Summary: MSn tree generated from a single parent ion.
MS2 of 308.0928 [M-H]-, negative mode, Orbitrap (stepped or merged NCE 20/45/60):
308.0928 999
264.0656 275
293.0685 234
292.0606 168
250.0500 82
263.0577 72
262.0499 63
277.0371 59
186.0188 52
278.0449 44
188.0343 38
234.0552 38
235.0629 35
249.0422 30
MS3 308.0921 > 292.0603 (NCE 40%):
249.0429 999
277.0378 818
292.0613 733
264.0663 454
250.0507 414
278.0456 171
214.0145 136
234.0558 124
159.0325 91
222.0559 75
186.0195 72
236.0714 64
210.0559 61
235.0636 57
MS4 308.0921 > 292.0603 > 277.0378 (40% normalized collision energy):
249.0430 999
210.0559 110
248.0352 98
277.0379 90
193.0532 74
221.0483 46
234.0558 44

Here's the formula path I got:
C18H14NO4- -(CH4)-> C17H10NO4- -(CH3)-> C16H7NO4-
Formula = C18H15NO4
Smiles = COc1cc(OC)c2c(=O)c(C(=O)c3ccccc3)c[nH]c2c1
